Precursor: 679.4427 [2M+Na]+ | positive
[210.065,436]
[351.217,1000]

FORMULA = C19H28N4O
SMILES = Cc1ccc2nc(CNC(=O)N3CCCC3CC(C)(C)C)cn2c1
INSTRUMENT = Bruker timsTOF Pro 2
COLLISION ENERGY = 60 eV
CCS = 260.8
